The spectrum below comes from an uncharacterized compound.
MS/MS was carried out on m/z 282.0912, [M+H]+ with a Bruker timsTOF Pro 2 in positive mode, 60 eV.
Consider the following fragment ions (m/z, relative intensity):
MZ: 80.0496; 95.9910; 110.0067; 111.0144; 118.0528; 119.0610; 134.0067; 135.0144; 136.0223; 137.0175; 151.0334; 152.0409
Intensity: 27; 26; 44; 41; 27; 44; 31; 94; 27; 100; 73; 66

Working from [M+H]+: M = 282.0912 - 1.0073 = 281.0839 Da.
formula_candidates=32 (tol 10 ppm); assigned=C12H15N3O3S; error=+1.8 ppm; rdbe=7
Annotated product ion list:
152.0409 C7H8N2S+, loss of C5H8NO3
151.0334 C7H7N2S+, loss of C5H9NO3
137.0175 C6H5N2S+, loss of C6H11NO3
136.0223 C7H6NS+, loss of C5H10N2O3
135.0144 C7H5NS+, loss of C5H11N2O3
134.0067 C7H4NS+, loss of C5H12N2O3
Give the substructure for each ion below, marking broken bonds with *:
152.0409 *c1cc2c(C)nn(C)c2s1
151.0334 *c1cc2c(C)nn(C)c2s1
The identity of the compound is CCOC(=O)CNC(=O)c1cc2c(C)nn(C)c2s1, formula C12H15N3O3S.
